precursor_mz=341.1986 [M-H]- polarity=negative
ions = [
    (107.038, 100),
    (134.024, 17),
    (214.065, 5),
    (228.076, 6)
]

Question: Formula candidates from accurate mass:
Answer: C19H26N4O2 (+0.9 ppm), C18H31ClN2O2 (-4.5 ppm), C18H30O6 (+4.8 ppm), C15H22N10 (+8.7 ppm), C11H27FN6O5 (+9.3 ppm); 33 CHNOPSFCl formulas within 10 ppm
Question: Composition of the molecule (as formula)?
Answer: C19H26N4O2
Question: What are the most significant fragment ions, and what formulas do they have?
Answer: 228.076 C12H10N3O2-, 134.024 C7H4NO2-
Question: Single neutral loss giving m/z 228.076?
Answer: C7H15N
Question: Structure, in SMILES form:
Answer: CCn1cc(C(=O)Nc2ccc(OCCN3CCC(C)C3)cc2)cn1
Question: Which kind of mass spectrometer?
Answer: Bruker timsTOF Pro 2
Question: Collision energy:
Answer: 60 eV
Question: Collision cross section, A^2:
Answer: 203.9
